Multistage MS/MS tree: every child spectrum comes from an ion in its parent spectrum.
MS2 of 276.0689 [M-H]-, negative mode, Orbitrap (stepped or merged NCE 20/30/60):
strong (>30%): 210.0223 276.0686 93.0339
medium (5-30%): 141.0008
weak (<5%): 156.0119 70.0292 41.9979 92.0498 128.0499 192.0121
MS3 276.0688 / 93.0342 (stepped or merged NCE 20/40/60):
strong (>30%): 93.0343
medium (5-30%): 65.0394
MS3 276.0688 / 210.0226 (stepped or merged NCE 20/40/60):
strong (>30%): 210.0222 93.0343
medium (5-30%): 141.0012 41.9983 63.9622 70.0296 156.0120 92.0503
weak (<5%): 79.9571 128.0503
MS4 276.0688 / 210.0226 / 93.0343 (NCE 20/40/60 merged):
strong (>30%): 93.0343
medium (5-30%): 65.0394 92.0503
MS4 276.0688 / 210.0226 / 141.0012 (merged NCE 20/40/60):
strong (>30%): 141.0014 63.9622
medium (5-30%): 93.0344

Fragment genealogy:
C14H14NO3S-, minus C8H9NO2S gives C6H5O-
C14H14NO3S-, minus C5H6 gives C9H8NO3S-, minus C3H3NO2S gives C6H5O-
C14H14NO3S-, minus C5H6 gives C9H8NO3S-, minus C3H3NO gives C6H5O2S-
Molecular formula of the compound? C14H15NO3S
Predicted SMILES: O=C(NS(=O)(=O)c1ccccc1)C1CC2C=CC1C2
